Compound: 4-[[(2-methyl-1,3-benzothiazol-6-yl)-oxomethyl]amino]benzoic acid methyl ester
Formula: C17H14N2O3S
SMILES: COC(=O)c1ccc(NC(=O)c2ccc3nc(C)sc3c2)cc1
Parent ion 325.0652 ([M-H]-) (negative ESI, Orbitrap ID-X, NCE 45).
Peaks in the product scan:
+ (below 5%) | 227.016 / 122.024 / 92.050
++ (5-30%) | 325.064 / 266.051 / 176.035 / 41.998
+++ (above 30% of base peak) | 148.022
